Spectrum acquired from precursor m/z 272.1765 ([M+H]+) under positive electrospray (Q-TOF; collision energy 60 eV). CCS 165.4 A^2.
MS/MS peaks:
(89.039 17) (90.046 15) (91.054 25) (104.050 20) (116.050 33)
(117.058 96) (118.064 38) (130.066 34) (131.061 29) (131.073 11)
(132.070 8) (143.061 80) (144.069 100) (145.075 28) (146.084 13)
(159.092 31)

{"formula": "C16H21N3O", "groups": "amide, aniline nitrogen, benzene ring, indole, piperidine", "smiles": "CN(CC(=O)N1CCCCC1)c1cccc2cc[nH]c12"}
